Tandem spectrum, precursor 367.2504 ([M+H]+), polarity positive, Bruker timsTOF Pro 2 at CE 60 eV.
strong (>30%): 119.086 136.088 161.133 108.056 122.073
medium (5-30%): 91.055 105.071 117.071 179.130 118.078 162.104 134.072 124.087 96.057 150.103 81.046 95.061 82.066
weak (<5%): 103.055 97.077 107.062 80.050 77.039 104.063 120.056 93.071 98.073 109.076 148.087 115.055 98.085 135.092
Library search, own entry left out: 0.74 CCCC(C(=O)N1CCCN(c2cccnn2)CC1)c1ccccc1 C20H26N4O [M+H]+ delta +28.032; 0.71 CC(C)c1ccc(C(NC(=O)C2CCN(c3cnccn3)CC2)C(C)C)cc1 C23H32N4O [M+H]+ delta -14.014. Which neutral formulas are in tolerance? C22H30N4O (+3.2 ppm), C14H34N6O3S (+5.0 ppm), C11H30N10O4 (-5.5 ppm), C19H36F2O2S (+7.4 ppm), C14H29F3N8 (-9.8 ppm); 27 CHNOPSFCl formulas within 10 ppm. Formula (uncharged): C22H30N4O. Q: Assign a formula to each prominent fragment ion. 161.133 C12H17+, 136.088 C7H10N3+, 122.073 C6H8N3+, 119.086 C9H11+, 108.056 C5H6N3+. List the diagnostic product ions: 91.055 = benzyl/tropylium. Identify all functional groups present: amide; benzene ring. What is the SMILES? c1(CC(C)C)ccc(C(C)C(=O)N2CCCN(c3cccnn3)CC2)cc1.
